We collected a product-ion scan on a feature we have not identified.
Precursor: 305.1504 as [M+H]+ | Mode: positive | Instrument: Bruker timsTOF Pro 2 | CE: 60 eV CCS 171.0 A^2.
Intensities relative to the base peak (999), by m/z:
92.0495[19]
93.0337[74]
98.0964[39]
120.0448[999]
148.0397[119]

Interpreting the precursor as [M+H]+ gives M = 305.1504 - 1.0073, i.e. 304.1431 Da.
Candidates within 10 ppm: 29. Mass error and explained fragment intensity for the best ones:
C9H20N8O2S +0.4 ppm, 100%
C16H20N2O4 +2.7 ppm, 100%
C14H17FN6O -5.5 ppm, 100%
C7H19F3N8S +8.5 ppm, 93%
Parsimony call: C16H20N2O4 (+2.7 ppm, RDBE 8) beats C9H20N8O2S, which covers the fragments equally but needs more heteroatom kinds.
Observed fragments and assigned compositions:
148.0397 C8H6NO2+, loss of C8H15NO2
120.0448 C7H6NO+, loss of C9H15NO3
98.0964 C6H12N+, loss of C10H9NO4
93.0337 C6H5O+, loss of C10H16N2O3
Conclusion: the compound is CC1CN(C(=O)CC2Oc3ccccc3NC2=O)CCC1O, formula C16H20N2O4.
